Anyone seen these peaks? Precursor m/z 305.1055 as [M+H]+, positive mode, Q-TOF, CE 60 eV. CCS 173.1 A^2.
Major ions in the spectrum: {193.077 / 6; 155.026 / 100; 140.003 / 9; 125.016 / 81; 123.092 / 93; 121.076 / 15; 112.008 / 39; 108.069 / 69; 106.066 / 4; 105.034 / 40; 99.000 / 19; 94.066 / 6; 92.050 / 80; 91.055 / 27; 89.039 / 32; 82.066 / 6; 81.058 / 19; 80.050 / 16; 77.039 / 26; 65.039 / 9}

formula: C16H17ClN2O2
smiles: COc1cc(CC(=O)N(C)c2cccc(C)n2)ccc1Cl
